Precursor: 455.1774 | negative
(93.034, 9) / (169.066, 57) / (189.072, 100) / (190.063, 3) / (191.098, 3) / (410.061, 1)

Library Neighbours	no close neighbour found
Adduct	[M+HCOO]-
Neutral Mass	410.1806
Candidate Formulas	C24H24F2N2O2 (-3.4 ppm), C18H29ClF6O (-4.7 ppm), C17H27ClN8S (+5.9 ppm), C16H31FN4O3S2 (-7.2 ppm); 124 CHNOPSFCl formulas within 10 ppm
Formula	C24H24F2N2O2
Fragments	189.072 C12H10FO-; 169.066 C12H9O-; 93.034 C6H5O-
Smiles	O=C(CCc1ccc(-c2ccccc2F)o1)NCC1CCN(c2ccc(F)cc2)C1
Name	3-[5-(2-fluorophenyl)furan-2-yl]-N-{[1-(4-fluorophenyl)pyrrolidin-3-yl]methyl}propanamide
Instrument	Bruker timsTOF Pro 2
Collision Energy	40 eV
Ccs	204.6
